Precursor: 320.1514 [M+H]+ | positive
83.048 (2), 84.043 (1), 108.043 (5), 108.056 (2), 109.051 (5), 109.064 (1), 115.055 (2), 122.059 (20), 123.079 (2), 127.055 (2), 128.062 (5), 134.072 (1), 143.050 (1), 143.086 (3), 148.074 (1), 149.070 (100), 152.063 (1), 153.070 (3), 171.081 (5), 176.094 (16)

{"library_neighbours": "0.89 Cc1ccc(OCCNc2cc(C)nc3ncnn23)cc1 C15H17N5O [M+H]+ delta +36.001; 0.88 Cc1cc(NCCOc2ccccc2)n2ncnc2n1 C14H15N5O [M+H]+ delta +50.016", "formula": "C18H17N5O", "precursor_ion": "C18H18N5O+", "fragments": "176.094 C8H10N5+, 171.081 C12H11O+, 153.070 C12H9+, 143.086 C11H11+, 128.062 C10H8+", "rdbe": "13", "smiles": "Cc1cc(NCCOc2cccc3ccccc23)n2ncnc2n1", "instrument": "Bruker timsTOF Pro 2", "collision_energy": "40 eV", "ccs": "167.3"}
